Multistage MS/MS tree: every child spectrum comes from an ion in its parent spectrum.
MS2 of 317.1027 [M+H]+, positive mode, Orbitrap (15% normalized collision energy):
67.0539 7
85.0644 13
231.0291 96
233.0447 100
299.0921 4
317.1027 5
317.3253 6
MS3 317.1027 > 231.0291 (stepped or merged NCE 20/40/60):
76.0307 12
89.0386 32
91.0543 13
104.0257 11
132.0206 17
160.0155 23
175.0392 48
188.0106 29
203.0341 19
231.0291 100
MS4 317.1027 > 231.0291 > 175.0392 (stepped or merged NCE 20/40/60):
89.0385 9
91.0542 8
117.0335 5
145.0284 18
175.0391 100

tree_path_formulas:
C17H17O6+ -(C5H10O)-> C12H7O5+ -(C2O2)-> C10H7O3+
Formula	C17H16O6
Class	Phenylpropanoids and polyketides > Coumarins and derivatives > Furanocoumarins
Np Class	Shikimates and Phenylpropanoids / Coumarins
Smiles	COc1c2ccoc2c(OCC2OC2(C)C)c2oc(=O)ccc12
Name	Byakangelicol
